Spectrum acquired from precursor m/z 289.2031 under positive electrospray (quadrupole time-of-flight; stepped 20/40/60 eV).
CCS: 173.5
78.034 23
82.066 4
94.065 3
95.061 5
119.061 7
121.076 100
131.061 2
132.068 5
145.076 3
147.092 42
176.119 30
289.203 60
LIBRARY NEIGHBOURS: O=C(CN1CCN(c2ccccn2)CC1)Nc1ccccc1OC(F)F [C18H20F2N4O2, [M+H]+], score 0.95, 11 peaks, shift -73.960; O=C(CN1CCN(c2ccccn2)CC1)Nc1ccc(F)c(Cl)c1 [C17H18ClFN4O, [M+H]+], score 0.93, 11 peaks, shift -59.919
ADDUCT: [M+H]+
FORMULA: C16H24N4O
GROUPS: amide, tertiary amine, pyridine, piperazine
SMILES: O=C(CN1CCN(c2ccccn2)CC1)NC1CCCC1
NAME: N-cyclopentyl-2-[4-(pyridin-2-yl)piperazin-1-yl]acetamide
